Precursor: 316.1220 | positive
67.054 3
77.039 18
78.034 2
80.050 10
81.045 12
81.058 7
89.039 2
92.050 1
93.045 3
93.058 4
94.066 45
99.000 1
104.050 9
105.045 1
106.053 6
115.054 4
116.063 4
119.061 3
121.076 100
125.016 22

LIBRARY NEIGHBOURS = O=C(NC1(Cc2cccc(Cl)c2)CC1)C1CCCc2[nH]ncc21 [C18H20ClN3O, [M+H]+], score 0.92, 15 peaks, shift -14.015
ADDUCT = [M+H]+
CANDIDATE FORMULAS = C14H21NO5S (+2.2 ppm), C17H18ClN3O (+2.8 ppm), C7H16ClF2N9O (+4.1 ppm), C11H20ClF2N3O3 (-4.4 ppm); 41 CHNOPSFCl formulas within 10 ppm
FORMULA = C17H18ClN3O
FRAGMENTS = 125.016 C7H6Cl+, 121.076 C7H9N2+, 94.066 C6H8N+
SMILES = O=C(C1CCCc2[nH]ncc21)N1CC(c2cccc(Cl)c2)C1
INSTRUMENT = Bruker timsTOF Pro 2
COLLISION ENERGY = 60 eV
CCS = 179.9
